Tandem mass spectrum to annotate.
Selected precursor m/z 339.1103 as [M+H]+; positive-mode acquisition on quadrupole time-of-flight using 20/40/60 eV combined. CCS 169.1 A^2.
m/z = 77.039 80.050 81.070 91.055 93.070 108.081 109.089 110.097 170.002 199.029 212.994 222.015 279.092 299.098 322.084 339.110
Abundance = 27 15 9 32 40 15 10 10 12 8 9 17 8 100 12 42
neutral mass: 338.1024
precursor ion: C12H18F3N4O2S+
fragments: 299.098 C12H16FN4O2S+; 93.070 C7H9+; 91.055 C7H7+
formula: C12H17F3N4O2S
rdbe: 5
groups: primary amine, sulfonamide, pyrazole, trifluoromethyl
smiles: Cn1ncc(C(F)(F)F)c1S(=O)(=O)NC1CC(N)C12CCC2
